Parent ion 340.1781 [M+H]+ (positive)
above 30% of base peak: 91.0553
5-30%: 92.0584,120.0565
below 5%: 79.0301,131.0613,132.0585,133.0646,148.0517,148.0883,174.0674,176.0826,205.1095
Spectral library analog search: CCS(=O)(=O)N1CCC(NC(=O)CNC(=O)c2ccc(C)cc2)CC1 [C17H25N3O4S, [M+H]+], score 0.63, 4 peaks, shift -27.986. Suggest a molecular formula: C18H21N5O2. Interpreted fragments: 176.0826 C9H10N3O+, 120.0565 C6H6N3+, 91.0553 C7H7+. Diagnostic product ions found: 91.0553 = benzyl/tropylium. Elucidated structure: CNC(=O)c1ccc(NC2CCCN(Cc3ccccc3)C2=O)nn1. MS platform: Bruker timsTOF Pro 2. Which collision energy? 60 eV.
